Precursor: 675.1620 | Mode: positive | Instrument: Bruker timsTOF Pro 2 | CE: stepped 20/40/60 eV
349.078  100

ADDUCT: [2M+Na]+
FORMULA: C15H13F3N2O3
PRECURSOR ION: C30H26F6N4NaO6+
RDBE: 9
